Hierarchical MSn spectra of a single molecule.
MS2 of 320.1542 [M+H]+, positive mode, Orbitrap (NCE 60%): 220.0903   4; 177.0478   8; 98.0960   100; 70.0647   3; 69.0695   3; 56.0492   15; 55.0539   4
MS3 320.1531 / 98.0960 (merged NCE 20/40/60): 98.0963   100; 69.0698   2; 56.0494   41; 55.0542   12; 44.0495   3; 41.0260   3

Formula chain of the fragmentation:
C15H22N5OS+, minus C9H10N4OS gives C6H12N+
formula: C15H21N5OS
smiles: COc1ccc(-c2nnc(SCCN3CCCC3)n2N)cc1
